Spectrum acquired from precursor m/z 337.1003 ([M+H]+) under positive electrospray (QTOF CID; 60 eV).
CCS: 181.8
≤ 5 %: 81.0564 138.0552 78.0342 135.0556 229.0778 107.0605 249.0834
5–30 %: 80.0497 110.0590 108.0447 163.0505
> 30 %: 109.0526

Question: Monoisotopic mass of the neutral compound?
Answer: 336.0922
Question: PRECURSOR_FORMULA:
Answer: C16H15F2N2O4+
Question: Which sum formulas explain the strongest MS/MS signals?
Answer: 163.0505 C8H7N2O2+, 138.0552 C7H8NO2+, 109.0526 C6H7NO+, 108.0447 C6H6NO+, 80.0497 C5H6N+
Question: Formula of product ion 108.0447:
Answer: C6H6NO+
Question: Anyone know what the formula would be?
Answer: C16H14F2N2O4
Question: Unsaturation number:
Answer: 10
Question: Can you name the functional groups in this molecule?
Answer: ester, amide, methoxy, benzene ring, pyridine, aryl fluoride
Question: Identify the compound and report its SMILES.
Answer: Cn1ccc(C(=O)NC(C(=O)OC)c2cc(F)ccc2F)cc1=O
